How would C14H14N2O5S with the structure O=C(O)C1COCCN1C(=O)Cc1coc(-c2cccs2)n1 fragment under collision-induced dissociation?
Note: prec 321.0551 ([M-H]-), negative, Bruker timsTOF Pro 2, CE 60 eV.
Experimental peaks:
W (≤ 5 %): 80.9792,118.9946. M (5–30 %): 82.9959,162.0020. S (> 30 %): 130.0510.
Collision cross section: 179.2
